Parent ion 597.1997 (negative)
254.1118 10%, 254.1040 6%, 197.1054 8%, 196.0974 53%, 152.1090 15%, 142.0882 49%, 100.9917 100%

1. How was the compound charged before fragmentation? [2M-H]-
2. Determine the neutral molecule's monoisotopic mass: 299.1037
3. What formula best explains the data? C13H18ClN3O3
4. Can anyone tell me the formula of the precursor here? C26H35Cl2N6O6-
5. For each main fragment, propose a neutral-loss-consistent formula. 152.1090 C9H14NO-; 142.0882 C7H12NO2-; 100.9917 C3H2ClN2-
6. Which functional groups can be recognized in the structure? carboxylic acid, amide, piperidine, pyrazole, aryl chloride
7. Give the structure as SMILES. CC1CCC(C(=O)O)CN1C(=O)CCn1cc(Cl)cn1
8. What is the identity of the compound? 1-[3-(4-chloro-1H-pyrazol-1-yl)propanoyl]-6-methylpiperidine-3-carboxylic acid
9. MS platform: Bruker timsTOF Pro 2
10. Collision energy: 60 eV
11. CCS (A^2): 240.3
